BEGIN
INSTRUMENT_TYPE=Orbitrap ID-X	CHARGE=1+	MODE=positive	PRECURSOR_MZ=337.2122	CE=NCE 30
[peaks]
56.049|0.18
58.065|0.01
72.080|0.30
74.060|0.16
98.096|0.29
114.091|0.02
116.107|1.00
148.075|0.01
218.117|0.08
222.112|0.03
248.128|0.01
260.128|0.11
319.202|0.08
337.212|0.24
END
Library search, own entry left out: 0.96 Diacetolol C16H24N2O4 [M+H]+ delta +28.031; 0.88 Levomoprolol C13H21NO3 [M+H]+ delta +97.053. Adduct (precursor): [M+H]+. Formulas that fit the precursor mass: C18H28N2O4 (0.0 ppm), C16H30F2N2OS (+0.7 ppm), C11H28N8O2S (-2.0 ppm), C12H29N6O3P (+3.1 ppm), C11H25FN8O3 (+4.6 ppm); 13 CHNOPSFCl formulas within 5 ppm. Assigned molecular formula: C18H28N2O4. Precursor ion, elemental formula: C18H29N2O4+. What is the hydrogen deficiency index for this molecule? 6. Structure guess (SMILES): CCCC(=O)Nc1ccc(OCC(O)CNC(C)C)c(C(C)=O)c1. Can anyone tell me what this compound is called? acebutolol.
